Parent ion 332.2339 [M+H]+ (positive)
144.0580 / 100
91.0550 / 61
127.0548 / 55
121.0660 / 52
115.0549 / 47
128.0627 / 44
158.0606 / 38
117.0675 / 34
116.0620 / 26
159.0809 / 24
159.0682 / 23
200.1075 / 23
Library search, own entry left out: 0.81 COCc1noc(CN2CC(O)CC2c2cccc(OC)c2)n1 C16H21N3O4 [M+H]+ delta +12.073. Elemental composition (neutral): C19H29N3O2. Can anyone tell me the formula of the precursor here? C19H30N3O2+. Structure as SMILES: COc1cccc(C2C(NC(=O)N(C)C(C)C)CCN2C2CC2)c1. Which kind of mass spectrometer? Bruker timsTOF Pro 2. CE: 60 eV. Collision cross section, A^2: 186.3.
